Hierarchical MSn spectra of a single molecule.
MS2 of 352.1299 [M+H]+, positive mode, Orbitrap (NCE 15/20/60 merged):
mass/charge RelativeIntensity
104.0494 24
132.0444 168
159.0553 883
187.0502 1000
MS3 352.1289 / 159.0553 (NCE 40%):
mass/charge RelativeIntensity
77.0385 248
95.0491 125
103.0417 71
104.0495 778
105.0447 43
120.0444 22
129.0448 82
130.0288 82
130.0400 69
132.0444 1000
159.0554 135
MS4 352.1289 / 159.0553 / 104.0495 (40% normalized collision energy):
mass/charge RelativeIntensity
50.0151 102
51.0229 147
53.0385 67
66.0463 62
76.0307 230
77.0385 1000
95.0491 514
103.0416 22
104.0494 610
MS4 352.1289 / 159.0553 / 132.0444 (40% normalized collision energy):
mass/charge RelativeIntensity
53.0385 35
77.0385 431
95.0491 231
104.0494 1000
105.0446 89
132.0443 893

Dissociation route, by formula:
C19H18N3O4+, minus C10H11NO3 gives C9H7N2O+, minus C2HNO gives C7H6N+
C19H18N3O4+, minus C10H11NO3 gives C9H7N2O+, minus CHN gives C8H6NO+
- What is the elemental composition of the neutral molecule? C19H17N3O4
- Tentative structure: O=C(Cn1ncc2ccccc2c1=O)NC(Cc1ccccc1)C(=O)O
